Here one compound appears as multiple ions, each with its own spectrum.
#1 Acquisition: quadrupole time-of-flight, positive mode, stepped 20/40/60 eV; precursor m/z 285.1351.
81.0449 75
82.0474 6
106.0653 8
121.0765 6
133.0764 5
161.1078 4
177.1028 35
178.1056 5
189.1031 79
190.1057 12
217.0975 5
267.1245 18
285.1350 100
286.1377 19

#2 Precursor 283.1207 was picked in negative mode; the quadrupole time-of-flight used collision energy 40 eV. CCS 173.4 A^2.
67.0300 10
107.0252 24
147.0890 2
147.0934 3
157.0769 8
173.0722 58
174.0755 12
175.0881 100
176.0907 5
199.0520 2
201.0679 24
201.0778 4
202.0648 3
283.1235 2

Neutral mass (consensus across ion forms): 284.1278 from 285.1351 as [M+H]+, 284.1280 from 283.1207 as [M-H]-
Elemental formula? C15H16N4O2. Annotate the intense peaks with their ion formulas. from the [M-H]- precursor, 201.0679 C11H9N2O2-; 175.0881 C10H11N2O-; 173.0722 C10H9N2O-; 107.0252 C5H3N2O-; 67.0300 C3H3N2-. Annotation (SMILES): O=C(Cn1cccn1)Nc1cccc(N2CCCC2=O)c1.
